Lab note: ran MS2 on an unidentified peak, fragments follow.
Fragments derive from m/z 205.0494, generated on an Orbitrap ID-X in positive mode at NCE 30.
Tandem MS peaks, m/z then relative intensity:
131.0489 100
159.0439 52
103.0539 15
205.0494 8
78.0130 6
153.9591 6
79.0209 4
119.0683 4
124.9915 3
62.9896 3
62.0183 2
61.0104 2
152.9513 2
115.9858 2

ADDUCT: [M+H]+
NEUTRAL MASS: 204.0423
PRECURSOR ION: C11H9O4+
FORMULA: C11H8O4
RDBE: 8
SMILES: Cc1c(C(=O)O)oc(=O)c2ccccc12
